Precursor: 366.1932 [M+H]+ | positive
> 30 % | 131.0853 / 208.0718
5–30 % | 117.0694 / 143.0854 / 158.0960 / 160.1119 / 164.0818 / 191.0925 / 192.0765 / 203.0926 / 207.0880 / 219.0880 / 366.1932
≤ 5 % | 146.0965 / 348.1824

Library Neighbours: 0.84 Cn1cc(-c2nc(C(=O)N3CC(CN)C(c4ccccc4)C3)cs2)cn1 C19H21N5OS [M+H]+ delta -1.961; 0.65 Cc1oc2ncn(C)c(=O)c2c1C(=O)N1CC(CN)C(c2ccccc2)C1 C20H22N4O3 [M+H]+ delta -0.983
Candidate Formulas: C14H29Cl2N7 (-0.6 ppm), C9H26ClF2N9O2 (-1.9 ppm), C20H23N5O2 (+2.0 ppm), C16H31NO6S (-3.5 ppm); 22 CHNOPSFCl formulas within 5 ppm
Formula: C20H23N5O2
Precursor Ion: C20H24N5O2+
Fragments: 207.0880 C9H11N4O2+; 203.0926 C10H11N4O+; 192.0765 C9H10N3O2+; 160.1119 C11H14N+; 131.0853 C10H11+
Smiles: C1(CN)CN(C(=O)c2nc(-c3cnn(C)c3)oc2C)CC1c1ccccc1
Instrument: Orbitrap ID-X
Collision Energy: NCE 30
